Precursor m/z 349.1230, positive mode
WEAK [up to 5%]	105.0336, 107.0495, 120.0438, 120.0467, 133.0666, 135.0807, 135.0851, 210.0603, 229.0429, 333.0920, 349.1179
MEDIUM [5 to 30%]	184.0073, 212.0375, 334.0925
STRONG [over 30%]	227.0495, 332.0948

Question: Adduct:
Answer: [M+H]+
Question: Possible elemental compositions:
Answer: C13H20N2O9 (-3.3 ppm), C17H20N2O4S (+3.9 ppm), C12H18F2N6O2S (-6.5 ppm), C22H20O2S (-7.7 ppm), C17H23ClF2OS (+8.9 ppm); 93 CHNOPSFCl formulas within 10 ppm
Question: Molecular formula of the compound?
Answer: C17H20N2O4S
Question: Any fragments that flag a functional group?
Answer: 105.0336 = benzoyl
Question: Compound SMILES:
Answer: CCOc1ccc(CN(C)S(=O)(=O)c2ccc(C(N)=O)cc2)cc1
Question: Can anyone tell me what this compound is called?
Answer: 4-{[(4-ethoxyphenyl)methyl](methyl)sulfamoyl}benzamide
Question: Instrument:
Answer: Bruker timsTOF Pro 2
Question: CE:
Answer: 20 eV
Question: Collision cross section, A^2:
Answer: 172.5
